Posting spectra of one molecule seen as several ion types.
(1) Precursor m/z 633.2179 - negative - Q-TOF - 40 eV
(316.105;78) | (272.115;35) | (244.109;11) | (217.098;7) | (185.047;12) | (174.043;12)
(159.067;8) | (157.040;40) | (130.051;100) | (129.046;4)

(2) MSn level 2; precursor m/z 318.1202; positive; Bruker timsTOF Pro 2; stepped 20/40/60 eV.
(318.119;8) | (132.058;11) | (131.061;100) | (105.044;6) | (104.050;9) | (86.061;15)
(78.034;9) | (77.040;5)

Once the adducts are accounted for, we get 317.1126 from 633.2179 as [2M-H]-; 317.1129 from 318.1202 as [M+H]+.
- Composition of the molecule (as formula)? C14H15N5O4
- Can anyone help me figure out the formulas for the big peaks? from the [M+H]+ precursor, 104.050 C7H6N+; 86.061 C4H8NO+; 78.034 C5H4N+; 77.040 C6H5+
- Deduced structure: n1ncn(-c2ccc(CC(=O)N3CCOCC3C(=O)O)cc2)n1
- Molecule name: 4-{2-[4-(1H-1,2,3,4-tetrazol-1-yl)phenyl]acetyl}morpholine-3-carboxylic acid
